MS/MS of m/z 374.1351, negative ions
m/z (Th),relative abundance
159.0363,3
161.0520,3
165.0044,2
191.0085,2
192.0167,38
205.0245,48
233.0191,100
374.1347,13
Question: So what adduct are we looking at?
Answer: [M-H]-
Question: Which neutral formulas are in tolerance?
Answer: C19H22FN3O2S (+1.9 ppm), C15H22FN3O7 (-4.8 ppm), C11H18F5N7O2 (-4.9 ppm), C17H30NO2PS2 (-8.5 ppm); 97 CHNOPSFCl formulas within 10 ppm
Question: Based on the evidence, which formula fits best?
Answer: C19H22FN3O2S
Question: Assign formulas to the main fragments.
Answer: 233.0191 C11H6FN2OS-, 205.0245 C10H6FN2S-, 192.0167 C9H5FN2S-
Question: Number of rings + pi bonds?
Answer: 10
Question: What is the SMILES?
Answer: O=C(CSc1ncc(-c2ccc(F)cc2)[nH]1)N1CCOC2CCCCC21
Question: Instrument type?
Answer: Bruker timsTOF Pro 2
Question: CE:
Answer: stepped 20/40/60 eV
Question: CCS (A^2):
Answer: 189.1
